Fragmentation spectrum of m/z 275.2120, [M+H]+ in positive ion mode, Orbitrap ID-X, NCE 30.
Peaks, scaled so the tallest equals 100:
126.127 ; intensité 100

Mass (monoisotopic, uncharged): 274.2045
Deduce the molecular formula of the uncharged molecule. C17H26N2O
Q: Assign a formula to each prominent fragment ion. 126.127 C8H16N+
Chemical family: Amino acids, peptides, and analogues
What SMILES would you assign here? CCCN1CCCCC1C(=O)Nc1c(C)cccc1C
Can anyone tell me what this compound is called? Ropivacaine
